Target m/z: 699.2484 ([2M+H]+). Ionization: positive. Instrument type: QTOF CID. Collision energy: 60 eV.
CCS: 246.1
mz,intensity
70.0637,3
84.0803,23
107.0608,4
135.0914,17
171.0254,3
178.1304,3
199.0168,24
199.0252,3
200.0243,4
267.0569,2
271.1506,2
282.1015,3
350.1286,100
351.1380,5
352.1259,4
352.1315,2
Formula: C15H19N5O3S
Fragments: 199.0168 C7H7N2O3S+; 135.0914 C8H11N2+; 84.0803 C5H10N+
Smiles: Cc1ncc(S(N)(=O)=O)cc1C(=O)N1CCCCC1c1ncc[nH]1
